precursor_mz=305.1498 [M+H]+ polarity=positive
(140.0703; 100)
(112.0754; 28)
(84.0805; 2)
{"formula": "C16H20N2O4", "diagnostic_ions": "84.0805 = tetrahydropyridinium (piperidine type)", "rdbe": "8", "groups": "carboxylic acid; amide; lactam; benzene ring", "smiles": "c1(C(=O)O)ccc(CN(C)C(=O)CN2CCCCC2=O)cc1", "instrument": "Orbitrap ID-X", "collision_energy": "NCE 20%"}
